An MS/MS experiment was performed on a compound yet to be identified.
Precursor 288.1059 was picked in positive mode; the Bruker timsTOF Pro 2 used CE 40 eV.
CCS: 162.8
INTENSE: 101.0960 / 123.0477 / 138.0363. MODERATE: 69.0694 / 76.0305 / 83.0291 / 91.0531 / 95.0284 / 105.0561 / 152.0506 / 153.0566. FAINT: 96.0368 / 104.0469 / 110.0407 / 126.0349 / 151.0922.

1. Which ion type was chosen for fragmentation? [M+H]+
2. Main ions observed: 96.0368 C6H5F+, 95.0284 C6H4F+, 91.0531 C7H7+, 83.0291 C5H4F+, 76.0305 C6H4+, 69.0694 C5H9+
3. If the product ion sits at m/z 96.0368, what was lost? C7H14NO3S
4. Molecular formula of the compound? C13H18FNO3S
5. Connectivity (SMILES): COc1cc(S(=O)(=O)NC2CCCCC2)ccc1F
